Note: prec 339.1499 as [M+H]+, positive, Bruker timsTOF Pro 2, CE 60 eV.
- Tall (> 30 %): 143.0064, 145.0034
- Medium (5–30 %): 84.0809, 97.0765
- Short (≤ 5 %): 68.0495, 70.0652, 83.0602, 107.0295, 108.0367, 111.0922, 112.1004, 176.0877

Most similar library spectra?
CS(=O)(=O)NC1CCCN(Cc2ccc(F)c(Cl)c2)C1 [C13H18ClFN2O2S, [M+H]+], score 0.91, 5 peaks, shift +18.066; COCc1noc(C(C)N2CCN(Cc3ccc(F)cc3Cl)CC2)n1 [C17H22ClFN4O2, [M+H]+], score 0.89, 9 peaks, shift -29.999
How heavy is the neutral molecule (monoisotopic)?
338.1422
Formula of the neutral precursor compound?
C15H20ClFN6
Precursor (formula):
C15H21ClFN6+
Structure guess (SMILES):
CC(c1nnnn1C)N1CCN(Cc2ccc(F)cc2Cl)CC1
